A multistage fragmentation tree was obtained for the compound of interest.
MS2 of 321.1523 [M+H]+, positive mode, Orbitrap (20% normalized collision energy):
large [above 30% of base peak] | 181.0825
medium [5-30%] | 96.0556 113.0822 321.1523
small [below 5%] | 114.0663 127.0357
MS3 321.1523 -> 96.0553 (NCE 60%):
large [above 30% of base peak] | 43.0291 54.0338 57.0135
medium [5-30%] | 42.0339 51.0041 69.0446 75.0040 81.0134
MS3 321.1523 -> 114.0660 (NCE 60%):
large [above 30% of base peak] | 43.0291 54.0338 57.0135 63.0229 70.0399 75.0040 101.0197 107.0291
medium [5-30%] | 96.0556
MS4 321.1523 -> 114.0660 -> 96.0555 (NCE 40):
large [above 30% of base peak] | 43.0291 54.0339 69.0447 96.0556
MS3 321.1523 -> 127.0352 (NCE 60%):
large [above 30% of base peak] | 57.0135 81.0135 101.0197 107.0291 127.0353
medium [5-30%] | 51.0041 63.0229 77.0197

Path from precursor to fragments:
C16H19F2N4O+ -(C12H13F2NO)-> C4H6N3+
C16H19F2N4O+ -(C9H14N4O)-> C7H5F2+
{"formula": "C16H18F2N4O", "smiles": "CC(NC(=O)C1(c2ccc(F)cc2F)CCCC1)c1ncn[nH]1"}
